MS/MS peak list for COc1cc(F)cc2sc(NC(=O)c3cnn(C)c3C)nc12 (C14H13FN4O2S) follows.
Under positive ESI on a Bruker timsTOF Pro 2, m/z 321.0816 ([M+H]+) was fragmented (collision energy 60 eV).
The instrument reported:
mz = np.array([123.0560,82.0289,209.9900,223.0204,126.9881])
I = np.array([100,15,11,5,2])
assignment = ["","","C8H3FN2O2S+","",""]
Collision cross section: 170.6
